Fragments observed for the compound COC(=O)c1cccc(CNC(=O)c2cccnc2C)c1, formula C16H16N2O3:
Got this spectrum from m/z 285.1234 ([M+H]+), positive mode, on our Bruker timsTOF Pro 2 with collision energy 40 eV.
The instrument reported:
- short: 65.0389 106.0414 136.0630 141.0703 180.0816 196.0759 207.0909 208.0760
- medium: 94.0645 122.0605 253.0982
- tall: 91.0545 92.0497 119.0494 120.0448 149.0601
Collision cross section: 166.4
